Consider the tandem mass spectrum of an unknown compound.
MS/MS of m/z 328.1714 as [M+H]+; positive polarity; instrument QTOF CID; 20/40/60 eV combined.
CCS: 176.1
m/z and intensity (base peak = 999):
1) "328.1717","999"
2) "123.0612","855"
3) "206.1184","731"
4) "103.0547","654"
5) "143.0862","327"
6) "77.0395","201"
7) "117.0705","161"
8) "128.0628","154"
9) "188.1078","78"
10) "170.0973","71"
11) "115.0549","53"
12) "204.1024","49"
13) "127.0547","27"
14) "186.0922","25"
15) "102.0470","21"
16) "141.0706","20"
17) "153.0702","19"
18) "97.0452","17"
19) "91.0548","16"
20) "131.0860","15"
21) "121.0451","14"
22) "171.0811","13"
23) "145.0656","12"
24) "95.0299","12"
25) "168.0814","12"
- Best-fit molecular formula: C20H22FNO2
- Give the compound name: 2-{1-[1-(3-fluorophenyl)ethyl]piperidin-4-yl}benzoic acid
- In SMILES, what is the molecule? CC(c1cccc(F)c1)N1CCC(c2ccccc2C(=O)O)CC1
